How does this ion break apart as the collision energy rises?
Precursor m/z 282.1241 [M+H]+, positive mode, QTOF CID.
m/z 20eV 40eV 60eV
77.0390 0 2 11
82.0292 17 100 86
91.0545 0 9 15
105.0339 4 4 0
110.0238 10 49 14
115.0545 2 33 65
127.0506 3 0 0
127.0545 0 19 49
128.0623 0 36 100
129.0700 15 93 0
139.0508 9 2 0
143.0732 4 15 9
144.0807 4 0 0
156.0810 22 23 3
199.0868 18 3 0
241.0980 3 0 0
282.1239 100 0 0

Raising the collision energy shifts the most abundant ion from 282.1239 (C16H16N3O2+) to 128.0623 (C10H8+).
Formula: C16H15N3O2
Smiles: Cc1cc(C(=O)N2CC(C#N)C(c3ccccc3)C2)on1
